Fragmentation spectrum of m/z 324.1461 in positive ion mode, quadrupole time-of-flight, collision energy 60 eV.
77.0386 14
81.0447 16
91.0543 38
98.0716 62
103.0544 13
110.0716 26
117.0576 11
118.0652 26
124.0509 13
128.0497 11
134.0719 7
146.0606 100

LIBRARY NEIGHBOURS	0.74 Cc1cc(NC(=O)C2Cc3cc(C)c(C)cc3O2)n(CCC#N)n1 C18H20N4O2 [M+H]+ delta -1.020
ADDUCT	[M+H]+
FORMULA	C17H17N5O2
FRAGMENTS	146.0606 C9H8NO+; 118.0652 C8H8N+; 110.0716 C5H8N3+; 98.0716 C4H8N3+; 91.0543 C7H7+
DIAGNOSTIC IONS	91.0543 = benzyl/tropylium, 77.0386 = phenyl
NAME	N-[1-(2-cyanoethyl)-3-methyl-1H-pyrazol-5-yl]-2-(2-oxo-2,3-dihydro-1H-indol-6-yl)acetamide
SMILES	C(#N)CCn1nc(C)cc1NC(=O)Cc1ccc2c(c1)NC(=O)C2
